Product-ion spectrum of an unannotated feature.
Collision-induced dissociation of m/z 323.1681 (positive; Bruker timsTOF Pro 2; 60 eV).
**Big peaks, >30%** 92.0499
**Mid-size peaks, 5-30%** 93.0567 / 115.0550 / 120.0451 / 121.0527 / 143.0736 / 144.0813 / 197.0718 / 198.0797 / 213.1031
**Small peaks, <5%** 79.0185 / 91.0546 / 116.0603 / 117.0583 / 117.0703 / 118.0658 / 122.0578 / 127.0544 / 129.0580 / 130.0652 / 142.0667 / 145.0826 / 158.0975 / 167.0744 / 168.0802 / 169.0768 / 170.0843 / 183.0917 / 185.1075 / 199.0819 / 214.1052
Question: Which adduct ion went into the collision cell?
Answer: [M+H]+
Question: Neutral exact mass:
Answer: 322.1605
Question: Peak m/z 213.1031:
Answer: C13H13N2O+
Question: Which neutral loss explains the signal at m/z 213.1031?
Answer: C3H8F2N2
Question: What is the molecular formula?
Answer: C16H20F2N4O
Question: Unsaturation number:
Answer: 8
Question: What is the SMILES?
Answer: Cc1cc(C(=O)NCC(F)(F)CN)c(C)n1Cc1ccncc1
